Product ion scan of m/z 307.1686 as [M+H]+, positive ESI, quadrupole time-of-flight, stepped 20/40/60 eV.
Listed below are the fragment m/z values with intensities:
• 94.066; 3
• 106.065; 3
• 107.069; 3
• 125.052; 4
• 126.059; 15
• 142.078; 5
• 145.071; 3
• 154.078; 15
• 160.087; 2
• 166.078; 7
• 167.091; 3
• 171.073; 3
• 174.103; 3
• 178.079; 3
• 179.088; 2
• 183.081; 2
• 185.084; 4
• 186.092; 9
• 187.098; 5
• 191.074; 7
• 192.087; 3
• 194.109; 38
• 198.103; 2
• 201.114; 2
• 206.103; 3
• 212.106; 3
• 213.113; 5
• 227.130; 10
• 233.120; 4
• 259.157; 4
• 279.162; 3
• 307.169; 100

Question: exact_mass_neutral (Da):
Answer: 306.1604
Question: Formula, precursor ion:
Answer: C14H20FN6O+
Question: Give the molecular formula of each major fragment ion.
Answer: 194.109 C10H13FN3+; 166.078 C8H9FN3+; 154.078 C7H9FN3+; 142.078 C6H9FN3+; 126.059 C6H7FN2+
Question: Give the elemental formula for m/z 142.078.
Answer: C6H9FN3+
Question: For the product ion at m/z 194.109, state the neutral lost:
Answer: C4H7N3O
Question: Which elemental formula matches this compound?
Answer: C14H19FN6O
Question: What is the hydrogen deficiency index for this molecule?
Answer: 8
Question: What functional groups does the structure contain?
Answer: methoxy; aniline nitrogen; pyrrolidine; pyrimidine; aryl fluoride
Question: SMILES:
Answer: COC1CN(c2nc(C)nc(C)c2F)CC1c1cn(C)nn1
